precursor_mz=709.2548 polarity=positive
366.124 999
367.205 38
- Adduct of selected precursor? [2M+Na]+
- Neutral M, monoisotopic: 343.1332
- What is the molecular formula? C18H18FN3O3
- Which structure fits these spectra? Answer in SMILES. O=C(Nc1ccccn1)C1CCCN(C(=O)c2ccc(O)c(F)c2)C1
- Instrument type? Bruker timsTOF Pro 2
- Collision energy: 20/40/60 eV combined
- CCS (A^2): 254.9
